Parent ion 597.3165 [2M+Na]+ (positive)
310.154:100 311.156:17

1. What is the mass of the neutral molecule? 287.1634
2. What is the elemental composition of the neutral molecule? C16H21N3O2
3. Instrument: Bruker timsTOF Pro 2
4. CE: 40 eV
5. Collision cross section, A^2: 255.8
